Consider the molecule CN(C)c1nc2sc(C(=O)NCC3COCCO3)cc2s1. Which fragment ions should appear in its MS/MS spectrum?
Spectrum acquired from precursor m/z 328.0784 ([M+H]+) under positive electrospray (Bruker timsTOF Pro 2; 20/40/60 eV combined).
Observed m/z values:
88.0219:11 112.9517:2 139.0331:3 183.0051:28[C7H7N2S2+] 211.0005:100[C8H7N2OS2+] 328.0798:3[C13H18N3O3S2+]
CCS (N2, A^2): 176.1
